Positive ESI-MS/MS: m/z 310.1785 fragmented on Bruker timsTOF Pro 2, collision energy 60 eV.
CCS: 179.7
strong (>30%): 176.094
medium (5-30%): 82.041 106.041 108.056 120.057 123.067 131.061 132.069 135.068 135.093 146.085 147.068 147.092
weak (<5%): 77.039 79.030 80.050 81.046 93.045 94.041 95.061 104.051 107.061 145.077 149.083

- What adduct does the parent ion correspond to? [M+H]+
- Exact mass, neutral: 309.1702
- What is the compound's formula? C16H19N7
- Structure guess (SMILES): Cc1cc(C)nc(C2CN(c3cc(C)nc4nc(C)nn34)C2)n1
